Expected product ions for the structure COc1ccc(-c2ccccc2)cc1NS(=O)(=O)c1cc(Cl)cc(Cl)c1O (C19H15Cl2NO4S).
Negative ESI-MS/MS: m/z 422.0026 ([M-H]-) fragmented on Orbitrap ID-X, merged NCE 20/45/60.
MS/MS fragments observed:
131.9538[2]
159.9487[18]
160.9565[4] C6H3Cl2O-
175.9435[87]
223.9104[3] C6H2Cl2O3S-
343.0160[2]
422.0014[100] C19H14Cl2NO4S-
